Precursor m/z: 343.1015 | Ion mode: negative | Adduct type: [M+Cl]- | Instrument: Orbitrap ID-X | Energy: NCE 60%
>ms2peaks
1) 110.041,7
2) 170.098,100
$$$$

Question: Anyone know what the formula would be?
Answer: C19H17FN2O
Question: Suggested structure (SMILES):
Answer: c1cccc2nc(CC)c(C)c(C(=O)Nc3ccc(F)cc3)c12
